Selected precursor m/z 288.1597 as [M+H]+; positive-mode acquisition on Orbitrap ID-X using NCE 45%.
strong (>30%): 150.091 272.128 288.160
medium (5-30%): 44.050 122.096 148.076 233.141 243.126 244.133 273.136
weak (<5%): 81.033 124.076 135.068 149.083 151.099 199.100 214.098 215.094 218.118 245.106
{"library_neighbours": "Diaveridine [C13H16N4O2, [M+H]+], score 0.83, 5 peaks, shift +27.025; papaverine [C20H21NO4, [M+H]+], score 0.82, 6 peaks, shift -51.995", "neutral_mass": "287.1521", "formula": "C17H21NO3", "class": "Phenylpyrrolidines", "smiles": "COc1ccc(C23CCC(=O)C=C2N(C)CC3)cc1OC", "name": "D7-Mesembrenone"}
